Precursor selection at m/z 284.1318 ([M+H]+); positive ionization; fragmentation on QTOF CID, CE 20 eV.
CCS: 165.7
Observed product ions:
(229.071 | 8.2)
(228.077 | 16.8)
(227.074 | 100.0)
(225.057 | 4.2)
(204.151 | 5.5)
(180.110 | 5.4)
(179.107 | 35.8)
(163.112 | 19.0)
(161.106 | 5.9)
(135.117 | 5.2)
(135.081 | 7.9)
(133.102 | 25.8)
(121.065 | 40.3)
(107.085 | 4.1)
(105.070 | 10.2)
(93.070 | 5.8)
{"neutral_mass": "283.1242", "formula": "C14H21NO3S", "smiles": "C=CCNS(=O)(=O)c1cc(C(C)C)c(C)cc1OC"}
